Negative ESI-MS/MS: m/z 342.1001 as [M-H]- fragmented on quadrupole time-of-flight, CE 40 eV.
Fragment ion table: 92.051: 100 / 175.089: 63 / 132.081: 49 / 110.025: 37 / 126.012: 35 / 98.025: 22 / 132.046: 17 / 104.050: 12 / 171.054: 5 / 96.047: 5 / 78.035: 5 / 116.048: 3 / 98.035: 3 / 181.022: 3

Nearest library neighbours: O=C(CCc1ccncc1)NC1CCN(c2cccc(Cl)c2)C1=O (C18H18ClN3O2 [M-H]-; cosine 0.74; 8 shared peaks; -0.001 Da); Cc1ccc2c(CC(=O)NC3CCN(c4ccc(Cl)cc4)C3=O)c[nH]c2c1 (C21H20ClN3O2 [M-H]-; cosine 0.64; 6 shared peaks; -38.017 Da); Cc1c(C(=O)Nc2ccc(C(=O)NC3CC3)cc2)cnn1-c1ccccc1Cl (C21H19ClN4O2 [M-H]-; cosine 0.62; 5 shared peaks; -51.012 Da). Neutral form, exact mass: 343.1088. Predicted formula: C18H18ClN3O2. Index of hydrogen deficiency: 11. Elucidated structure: c1cc(N2CCC(NC(=O)CCc3ccncc3)C2=O)ccc1Cl. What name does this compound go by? N-[1-(4-chlorophenyl)-2-oxopyrrolidin-3-yl]-3-(pyridin-4-yl)propanamide.
